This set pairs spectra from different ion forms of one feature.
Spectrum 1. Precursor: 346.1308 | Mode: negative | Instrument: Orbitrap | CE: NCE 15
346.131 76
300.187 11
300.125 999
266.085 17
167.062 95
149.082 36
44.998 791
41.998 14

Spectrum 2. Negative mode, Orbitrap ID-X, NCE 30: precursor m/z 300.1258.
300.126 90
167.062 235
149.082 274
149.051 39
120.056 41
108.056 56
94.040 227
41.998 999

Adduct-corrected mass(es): 301.1326 from 346.1308 as [M+HCOO]-, 301.1331 from 300.1258 as [M-H]-.
What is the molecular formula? C15H16FN5O. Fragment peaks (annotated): from the [M+HCOO]- precursor, 300.125 C15H15FN5O-. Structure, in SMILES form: O=C(NCc1ccc(F)cc1)NC1CN(c2cnccn2)C1.
